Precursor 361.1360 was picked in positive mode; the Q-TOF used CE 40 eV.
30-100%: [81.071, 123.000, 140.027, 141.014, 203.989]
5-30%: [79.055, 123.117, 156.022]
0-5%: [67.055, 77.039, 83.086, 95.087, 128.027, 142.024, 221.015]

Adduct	[M+H]+
Formula	C16H25ClN2O3S
Precursor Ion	C16H26ClN2O3S+
Fragments	203.989 C7H7ClNO2S+; 140.027 C7H7ClN+; 81.071 C6H9+
Name	2-chloro-4-{[(2-cyclohexyl-1-hydroxypropan-2-yl)amino]methyl}benzene-1-sulfonamide
Smiles	CC(CO)(NCc1ccc(S(N)(=O)=O)c(Cl)c1)C1CCCCC1
